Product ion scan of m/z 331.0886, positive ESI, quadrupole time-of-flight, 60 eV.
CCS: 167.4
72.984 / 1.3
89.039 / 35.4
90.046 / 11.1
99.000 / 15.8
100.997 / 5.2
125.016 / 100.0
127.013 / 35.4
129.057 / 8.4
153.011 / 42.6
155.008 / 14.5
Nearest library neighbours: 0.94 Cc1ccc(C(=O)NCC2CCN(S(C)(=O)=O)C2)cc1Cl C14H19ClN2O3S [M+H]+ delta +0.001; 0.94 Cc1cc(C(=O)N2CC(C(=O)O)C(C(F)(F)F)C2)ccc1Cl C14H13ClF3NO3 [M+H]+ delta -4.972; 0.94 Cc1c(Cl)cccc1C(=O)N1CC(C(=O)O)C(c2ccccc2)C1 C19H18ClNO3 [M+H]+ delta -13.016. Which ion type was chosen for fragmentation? [M+H]+. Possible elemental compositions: C21H15O2P (+1.1 ppm), C14H19ClN2O3S (+2.5 ppm), C10H9F3N8O2 (+3.8 ppm), C15H12ClFN6 (+5.2 ppm); 86 CHNOPSFCl formulas within 10 ppm. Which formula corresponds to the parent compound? C14H19ClN2O3S. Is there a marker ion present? 125.016 = chlorobenzyl. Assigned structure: Cc1ccc(C(=O)N(CCNS(C)(=O)=O)C2CC2)c(Cl)c1. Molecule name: 2-chloro-N-cyclopropyl-N-(2-methanesulfonamidoethyl)-4-methylbenzamide.
